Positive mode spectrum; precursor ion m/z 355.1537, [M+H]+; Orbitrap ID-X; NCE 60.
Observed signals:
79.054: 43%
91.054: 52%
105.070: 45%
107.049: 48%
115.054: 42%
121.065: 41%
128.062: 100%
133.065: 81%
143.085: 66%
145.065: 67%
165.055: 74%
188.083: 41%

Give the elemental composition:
C21H22O5
What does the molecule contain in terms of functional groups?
methoxy, benzene ring
Write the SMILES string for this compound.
CC=Cc1cc(OC)c2c(c1)C(C)C(c1cc(OC)c3c(c1)OCO3)O2
